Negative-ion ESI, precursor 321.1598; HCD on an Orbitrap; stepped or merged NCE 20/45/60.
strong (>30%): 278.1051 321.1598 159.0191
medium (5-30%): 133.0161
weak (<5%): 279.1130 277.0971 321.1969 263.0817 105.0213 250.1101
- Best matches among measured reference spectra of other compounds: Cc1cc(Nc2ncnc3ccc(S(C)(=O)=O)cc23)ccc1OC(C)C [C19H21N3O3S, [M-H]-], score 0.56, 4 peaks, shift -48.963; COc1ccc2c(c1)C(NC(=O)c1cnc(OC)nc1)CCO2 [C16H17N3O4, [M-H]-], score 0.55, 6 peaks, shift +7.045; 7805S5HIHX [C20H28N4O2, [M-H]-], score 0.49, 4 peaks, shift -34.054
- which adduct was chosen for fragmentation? [M-H]-
- Give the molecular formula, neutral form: C20H22N2O2
- Formula, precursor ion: C20H21N2O2-
- Losses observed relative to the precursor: C3H6 (propene) to 279.1130
- Report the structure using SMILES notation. CC(C)c1ccc(-c2nc(=O)n(C(C)C)c3ccc(O)cc23)cc1
